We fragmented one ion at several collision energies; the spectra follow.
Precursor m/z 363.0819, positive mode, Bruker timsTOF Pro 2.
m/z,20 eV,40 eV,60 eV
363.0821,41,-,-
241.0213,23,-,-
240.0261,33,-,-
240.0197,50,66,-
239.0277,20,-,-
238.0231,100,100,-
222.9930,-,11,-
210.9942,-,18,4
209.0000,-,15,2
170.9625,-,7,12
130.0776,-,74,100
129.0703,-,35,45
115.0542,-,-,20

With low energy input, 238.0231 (C11H13BrN+) is the prominent product ion; with high energy input, 130.0776 (C10H10+) is.
{"adduct": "[M+H]+", "formula": "C16H19BrN4O", "name": "2-(3-bromophenyl)-1-({5H,6H,8H-[1,2,4]triazolo[3,4-c][1,4]oxazin-3-yl}methyl)pyrrolidine", "smiles": "n1nc(CN2CCCC2c2cccc(Br)c2)n2c1COCC2"}
